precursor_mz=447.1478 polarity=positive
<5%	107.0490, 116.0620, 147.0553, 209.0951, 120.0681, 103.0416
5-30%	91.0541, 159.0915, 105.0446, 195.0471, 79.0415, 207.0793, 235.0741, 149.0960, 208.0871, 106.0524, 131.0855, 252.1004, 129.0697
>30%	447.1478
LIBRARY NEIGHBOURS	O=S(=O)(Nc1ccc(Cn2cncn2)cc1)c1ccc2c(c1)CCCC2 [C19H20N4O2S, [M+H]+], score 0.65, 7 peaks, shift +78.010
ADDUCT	[M+H]+
NEUTRAL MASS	446.1413
FORMULA	C24H22N4O3S
DIAGNOSTIC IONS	91.0541 = benzyl/tropylium
RDBE	16
SMILES	O=S(=O)(Nc1ccccc1Cc1nc(-c2cccnc2)no1)c1ccc2c(c1)CCCC2
INSTRUMENT	Orbitrap ID-X, MSn scans merged into one pseudo-MS2
COLLISION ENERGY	NCE 15/20/40/45/60 merged
